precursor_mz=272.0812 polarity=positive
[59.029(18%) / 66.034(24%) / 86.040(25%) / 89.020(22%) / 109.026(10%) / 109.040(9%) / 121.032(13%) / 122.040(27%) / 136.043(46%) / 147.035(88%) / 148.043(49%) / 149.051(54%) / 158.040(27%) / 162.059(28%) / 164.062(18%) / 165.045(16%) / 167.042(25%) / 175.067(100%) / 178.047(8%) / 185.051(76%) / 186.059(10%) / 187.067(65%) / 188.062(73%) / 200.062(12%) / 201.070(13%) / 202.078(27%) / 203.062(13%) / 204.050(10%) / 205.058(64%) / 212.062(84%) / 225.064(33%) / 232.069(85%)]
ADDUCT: [M+H]+
FORMULA: C12H9F4N3
FRAGMENTS: 232.069 C12H8F2N3+; 212.062 C12H7FN3+; 185.051 C11H6FN2+; 175.067 C10H8FN2+; 147.035 C8H4FN2+
SMILES: Fc1ccc2ncnc(NC3CC3C(F)(F)F)c2c1
INSTRUMENT: Orbitrap ID-X
COLLISION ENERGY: NCE 60
